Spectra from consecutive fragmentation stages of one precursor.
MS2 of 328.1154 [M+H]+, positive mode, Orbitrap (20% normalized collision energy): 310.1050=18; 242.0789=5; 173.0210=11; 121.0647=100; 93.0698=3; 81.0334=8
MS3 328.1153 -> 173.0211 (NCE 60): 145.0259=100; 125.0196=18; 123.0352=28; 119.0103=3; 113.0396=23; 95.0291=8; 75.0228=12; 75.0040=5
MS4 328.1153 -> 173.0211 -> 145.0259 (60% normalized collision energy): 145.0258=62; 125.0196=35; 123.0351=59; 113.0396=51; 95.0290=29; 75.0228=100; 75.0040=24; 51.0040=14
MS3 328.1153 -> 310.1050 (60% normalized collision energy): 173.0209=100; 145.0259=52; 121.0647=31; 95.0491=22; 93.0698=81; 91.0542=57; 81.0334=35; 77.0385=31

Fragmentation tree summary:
C16H17F3NO3+ -(C8H13NO2)-> C8H4F3O+ -(CO)-> C7H4F3+
C16H17F3NO3+ -(H2O)-> C16H15F3NO2+
1. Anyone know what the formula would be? C16H16F3NO3
2. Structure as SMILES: CC(O)(CNC(=O)c1ccccc1C(F)(F)F)Cc1ccco1
